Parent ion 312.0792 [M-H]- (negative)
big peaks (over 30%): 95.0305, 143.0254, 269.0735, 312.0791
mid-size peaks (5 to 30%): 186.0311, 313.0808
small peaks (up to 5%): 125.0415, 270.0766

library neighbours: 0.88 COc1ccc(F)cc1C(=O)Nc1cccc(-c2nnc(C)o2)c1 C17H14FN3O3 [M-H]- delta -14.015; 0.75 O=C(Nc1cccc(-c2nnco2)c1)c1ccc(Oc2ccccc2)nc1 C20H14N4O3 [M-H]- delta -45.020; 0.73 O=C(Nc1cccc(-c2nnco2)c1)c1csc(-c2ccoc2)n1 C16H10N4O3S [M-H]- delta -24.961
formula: C16H12FN3O3
fragments: 186.0311 C9H4N3O2-, 143.0254 C8H3N2O-, 125.0415 C7H6FO-, 95.0305 C6H4F-
smiles: COc1ccc(F)cc1C(=O)Nc1cccc(-c2nnco2)c1
instrument: Bruker timsTOF Pro 2
collision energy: 20/40/60 eV combined
ccs: 173.0
